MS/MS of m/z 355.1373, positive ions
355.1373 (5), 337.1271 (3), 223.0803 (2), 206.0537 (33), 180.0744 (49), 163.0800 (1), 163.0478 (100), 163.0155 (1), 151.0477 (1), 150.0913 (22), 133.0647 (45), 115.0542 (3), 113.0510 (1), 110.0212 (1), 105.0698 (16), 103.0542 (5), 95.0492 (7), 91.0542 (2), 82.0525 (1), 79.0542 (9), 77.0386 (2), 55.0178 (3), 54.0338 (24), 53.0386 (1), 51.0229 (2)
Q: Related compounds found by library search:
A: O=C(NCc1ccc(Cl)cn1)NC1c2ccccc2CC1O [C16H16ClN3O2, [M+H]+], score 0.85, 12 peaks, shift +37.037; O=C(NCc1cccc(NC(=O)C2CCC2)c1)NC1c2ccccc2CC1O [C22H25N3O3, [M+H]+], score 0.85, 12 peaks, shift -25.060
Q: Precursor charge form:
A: [M+H]+
Q: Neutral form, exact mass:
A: 354.1304
Q: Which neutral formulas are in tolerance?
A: C18H23FO4S (-0.2 ppm), C12H22F4O7 (-0.4 ppm), C13H21ClF6N2 (+0.8 ppm), C16H17F3N4O2 (-1.0 ppm), C13H23F5O3S (+3.4 ppm); 43 CHNOPSFCl formulas within 5 ppm
Q: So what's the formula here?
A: C16H17F3N4O2
Q: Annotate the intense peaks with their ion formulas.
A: 180.0744 C6H9F3N3+, 163.0478 C6H6F3N2+, 133.0647 C9H9O+
Q: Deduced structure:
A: O=C(NCc1nccn1CC(F)(F)F)NC1c2ccccc2CC1O
Q: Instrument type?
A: Orbitrap ID-X, MSn scans merged into one pseudo-MS2
Q: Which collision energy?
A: stepped or merged NCE 15/20/40/60
